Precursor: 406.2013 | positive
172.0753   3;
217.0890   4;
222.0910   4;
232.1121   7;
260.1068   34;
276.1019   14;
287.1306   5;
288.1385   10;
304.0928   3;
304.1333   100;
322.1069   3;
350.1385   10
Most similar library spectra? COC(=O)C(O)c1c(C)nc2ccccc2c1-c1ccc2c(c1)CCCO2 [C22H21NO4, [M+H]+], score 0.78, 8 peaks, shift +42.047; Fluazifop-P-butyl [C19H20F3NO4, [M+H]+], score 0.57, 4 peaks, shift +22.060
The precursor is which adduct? [M+H]+
Formula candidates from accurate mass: C25H27NO4 (0.0 ppm), C12H26F3N7O5 (-1.8 ppm), C18H29F6NS (+3.8 ppm), C18H24FN7O3 (+3.8 ppm); 45 CHNOPSFCl formulas within 5 ppm
Give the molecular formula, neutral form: C25H27NO4
SMILES: Cc1nc2ccccc2c(-c2ccc3c(c2)CCCO3)c1C(OC(C)(C)C)C(=O)O
MS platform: Orbitrap ID-X
Collision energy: 60% (normalized)
